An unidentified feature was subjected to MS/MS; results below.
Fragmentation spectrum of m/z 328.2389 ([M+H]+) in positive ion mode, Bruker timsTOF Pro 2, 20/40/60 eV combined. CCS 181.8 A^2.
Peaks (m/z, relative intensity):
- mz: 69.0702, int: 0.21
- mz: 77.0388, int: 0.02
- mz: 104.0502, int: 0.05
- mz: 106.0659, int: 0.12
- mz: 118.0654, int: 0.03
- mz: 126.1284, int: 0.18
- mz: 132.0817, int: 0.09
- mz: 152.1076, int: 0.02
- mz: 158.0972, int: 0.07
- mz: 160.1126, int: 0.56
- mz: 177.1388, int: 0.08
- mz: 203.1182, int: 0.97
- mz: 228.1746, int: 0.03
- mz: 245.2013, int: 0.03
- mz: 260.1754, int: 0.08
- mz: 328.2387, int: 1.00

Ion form [M+H]+; neutral M computed as 328.2389 - 1.0073 = 327.2316.
Elemental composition C20H29N3O (+1.7 ppm, RDBE 8), picked from 11 formulas within 10 ppm.
Main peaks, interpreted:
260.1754 C15H22N3O+, loss of C5H8
203.1182 C12H15N2O+, loss of C8H15N
160.1126 C11H14N+, loss of C9H16N2O
132.0817 C9H10N+, loss of C11H20N2O
126.1284 C8H16N+, loss of C12H14N2O
106.0659 C7H8N+, loss of C13H22N2O
69.0702 C5H9+, loss of C15H21N3O
Structural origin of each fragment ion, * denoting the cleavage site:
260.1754 *N(C(=O)NC1CCN(c2ccccc2)CC1)C1CC1
203.1182 *C(=O)NC1CCN(c2ccccc2)CC1
160.1126 *C1CCN(c2ccccc2)CC1
126.1284 *N(C1CC1)C(C)C1CC1
Best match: CC(C1CC1)N(C(=O)NC1CCN(c2ccccc2)CC1)C1CC1 [C20H29N3O]
